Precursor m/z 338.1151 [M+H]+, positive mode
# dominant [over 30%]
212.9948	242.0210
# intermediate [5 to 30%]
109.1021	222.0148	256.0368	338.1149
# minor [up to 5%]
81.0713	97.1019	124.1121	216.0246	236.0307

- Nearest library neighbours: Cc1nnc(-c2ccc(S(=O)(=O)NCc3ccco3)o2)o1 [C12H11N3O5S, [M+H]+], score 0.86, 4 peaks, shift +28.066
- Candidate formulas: C16H20FN3S2 (-1.3 ppm), C13H18F3N3O2S (+1.9 ppm), C12H23ClF3NO2S (-3.5 ppm), C10H17ClF5N5 (-4.3 ppm), C16H17F2N3OS (+5.3 ppm); 69 CHNOPSFCl formulas within 10 ppm
- Molecular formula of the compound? C13H18F3N3O2S
- Inferred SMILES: Cn1cc(S(=O)(=O)N2CC(C)(C)C2C2CC2)c(C(F)(F)F)n1
- Which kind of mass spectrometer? Bruker timsTOF Pro 2
- CE: 20 eV
- CCS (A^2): 164.9
